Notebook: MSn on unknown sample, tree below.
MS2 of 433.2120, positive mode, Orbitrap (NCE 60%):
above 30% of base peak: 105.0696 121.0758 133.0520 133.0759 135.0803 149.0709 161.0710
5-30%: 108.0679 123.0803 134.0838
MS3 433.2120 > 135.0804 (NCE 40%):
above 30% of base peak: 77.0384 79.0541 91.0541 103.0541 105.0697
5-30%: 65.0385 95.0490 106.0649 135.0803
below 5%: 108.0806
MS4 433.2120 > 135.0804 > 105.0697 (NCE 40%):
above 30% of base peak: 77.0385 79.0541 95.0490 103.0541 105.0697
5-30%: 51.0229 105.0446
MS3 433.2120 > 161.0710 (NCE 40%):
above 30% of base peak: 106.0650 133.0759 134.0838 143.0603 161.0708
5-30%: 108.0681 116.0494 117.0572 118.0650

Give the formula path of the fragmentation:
C26H29N2O4+ -(C17H18N2O3)-> C9H11O+ -(CH2O)-> C8H9+
C26H29N2O4+ -(C17H20O3)-> C9H9N2O+
1. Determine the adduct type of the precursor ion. [M+H]+
2. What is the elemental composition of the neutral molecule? C26H28N2O4
3. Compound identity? 2-(2,6-dimethylphenoxy)-N-(3-{[(2,6-dimethylphenoxy)acetyl]amino}phenyl)acetamide
4. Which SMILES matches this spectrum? Cc1cccc(C)c1OCC(=O)Nc1cccc(NC(=O)COc2c(C)cccc2C)c1
